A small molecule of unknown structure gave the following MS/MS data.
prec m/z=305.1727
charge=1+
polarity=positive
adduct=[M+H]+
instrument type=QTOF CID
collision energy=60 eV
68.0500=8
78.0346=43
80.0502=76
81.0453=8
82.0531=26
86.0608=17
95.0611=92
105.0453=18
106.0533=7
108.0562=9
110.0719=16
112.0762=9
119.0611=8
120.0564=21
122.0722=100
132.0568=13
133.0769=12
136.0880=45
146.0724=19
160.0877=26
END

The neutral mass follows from [M+H]+ as 305.1727 - 1.0073 = 304.1654 Da.
There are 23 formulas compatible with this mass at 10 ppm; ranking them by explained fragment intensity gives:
C14H20N6O2 +2.1 ppm, 100%
C9H18F2N10 -9.8 ppm, 85%
C12H25N4O3P -3.3 ppm, 82%
C11H21FN6O3 -1.6 ppm, 80%
Anyone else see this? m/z 86.0608 fits C4H8NO+ from C14H20N6O2 but nothing from C9H18F2N10.
Most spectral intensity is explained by C14H20N6O2; it sits at +2.1 ppm with RDBE 8.
Identify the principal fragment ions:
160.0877 C9H10N3+, loss of C5H11N3O2
146.0724 C8H8N3+, loss of C6H13N3O2
136.0880 C7H10N3+, loss of C7H11N3O2
122.0722 C6H8N3+, loss of C8H13N3O2
120.0564 C6H6N3+, loss of C8H15N3O2
105.0453 C6H5N2+, loss of C8H16N4O2
86.0608 C4H8NO+, loss of C10H13N5O
80.0502 C5H6N+, loss of C9H15N5O2
78.0346 C5H4N+, loss of C9H17N5O2
Cleavage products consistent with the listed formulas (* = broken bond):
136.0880 *CC(*)c1nc(C2CC2)n[nH]1
122.0722 *C(*)c1nc(C2CC2)n[nH]1
120.0564 *C(*)c1nc(C2CC2)n[nH]1
The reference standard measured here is 3-{[(2S,4R)-2-(3-cyclopropyl-1H-1,2,4-triazol-5-yl)-4-methoxypyrrolidin-1-yl]methyl}-5-methyl-1,2,4-oxadiazole, C14H20N6O2, COC1CC(c2nc(C3CC3)n[nH]2)N(Cc2noc(C)n2)C1.
